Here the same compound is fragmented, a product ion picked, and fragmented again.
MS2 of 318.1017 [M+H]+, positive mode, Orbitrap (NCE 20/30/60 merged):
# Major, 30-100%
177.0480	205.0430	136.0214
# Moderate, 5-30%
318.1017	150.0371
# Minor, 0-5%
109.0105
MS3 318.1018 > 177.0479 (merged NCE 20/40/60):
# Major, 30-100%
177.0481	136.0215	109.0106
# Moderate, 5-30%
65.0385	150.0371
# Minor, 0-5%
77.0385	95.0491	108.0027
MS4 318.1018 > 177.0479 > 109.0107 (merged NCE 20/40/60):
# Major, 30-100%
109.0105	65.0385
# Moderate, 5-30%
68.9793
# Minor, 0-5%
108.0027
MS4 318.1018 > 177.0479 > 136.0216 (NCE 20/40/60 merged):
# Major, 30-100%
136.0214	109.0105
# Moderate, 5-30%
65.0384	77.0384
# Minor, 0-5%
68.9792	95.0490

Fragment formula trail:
C14H16N5O2S+ -(C5H7N3O2)-> C9H9N2S+ -(C2H3N)-> C7H6NS+
formula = C14H15N5O2S
smiles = Cc1noc(CNC(=O)CN(C)c2nc3ccccc3s2)n1
